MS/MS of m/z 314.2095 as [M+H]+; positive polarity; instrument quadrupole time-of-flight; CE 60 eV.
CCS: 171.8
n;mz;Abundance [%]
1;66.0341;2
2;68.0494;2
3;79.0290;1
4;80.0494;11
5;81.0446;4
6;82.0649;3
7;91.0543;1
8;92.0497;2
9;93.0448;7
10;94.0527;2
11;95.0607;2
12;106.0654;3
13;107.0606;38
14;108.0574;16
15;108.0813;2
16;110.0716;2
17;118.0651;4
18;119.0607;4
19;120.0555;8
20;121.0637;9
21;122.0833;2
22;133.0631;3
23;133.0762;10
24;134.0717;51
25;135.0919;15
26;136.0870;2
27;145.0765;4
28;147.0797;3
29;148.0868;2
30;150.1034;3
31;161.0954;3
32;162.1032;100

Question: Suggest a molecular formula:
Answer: C16H23N7
Question: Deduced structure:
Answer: Cc1nc2n(n1)CC(NCc1cnc(N3CCCC3)nc1)CC2
